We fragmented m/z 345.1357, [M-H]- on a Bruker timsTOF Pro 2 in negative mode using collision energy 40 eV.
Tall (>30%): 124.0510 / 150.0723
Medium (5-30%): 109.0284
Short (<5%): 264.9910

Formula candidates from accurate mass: C17H19FN4O3 (-3.3 ppm), C18H23N2O3P (-4.8 ppm), C18H17F3N4 (+7.1 ppm), C13H27FO7S (-9.2 ppm); 69 CHNOPSFCl formulas within 10 ppm
Molecular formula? C17H19FN4O3
Annotate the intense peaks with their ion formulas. 150.0723 C9H9FN-; 124.0510 C5H6N3O-; 109.0284 C6H5O2-
What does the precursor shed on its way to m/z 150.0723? C8H9N3O3
Give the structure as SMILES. c1(OC)cc(NC(=O)N2CC(C)OC(c3ccc(F)cc3)C2)ncn1
